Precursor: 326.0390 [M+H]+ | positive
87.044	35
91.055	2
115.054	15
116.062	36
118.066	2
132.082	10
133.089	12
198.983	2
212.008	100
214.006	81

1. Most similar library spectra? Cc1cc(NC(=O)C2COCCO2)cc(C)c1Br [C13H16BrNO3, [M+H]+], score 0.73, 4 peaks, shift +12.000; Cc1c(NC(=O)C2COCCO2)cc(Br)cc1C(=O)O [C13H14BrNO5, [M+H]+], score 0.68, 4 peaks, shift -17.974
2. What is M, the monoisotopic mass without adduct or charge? 325.0314
3. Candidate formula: C14H16BrNO3
4. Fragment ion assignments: 212.008 C9H11BrN+, 116.062 C9H8+, 87.044 C4H7O2+
5. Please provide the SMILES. O=C(NC1(c2cccc(Br)c2)CC1)C1COCCO1
6. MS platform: Bruker timsTOF Pro 2
7. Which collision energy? stepped 20/40/60 eV
8. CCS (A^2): 166.2
